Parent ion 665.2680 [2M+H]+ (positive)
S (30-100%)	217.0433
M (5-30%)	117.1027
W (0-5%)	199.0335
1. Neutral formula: C16H20N4O2S
2. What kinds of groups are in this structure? amide, urea, pyridine, thiophene
3. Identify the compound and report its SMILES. Cc1cc(-c2ncccc2NC(=O)NC(C)C(=O)N(C)C)cs1
4. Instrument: Bruker timsTOF Pro 2
5. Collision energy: 60 eV
6. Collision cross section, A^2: 293.2
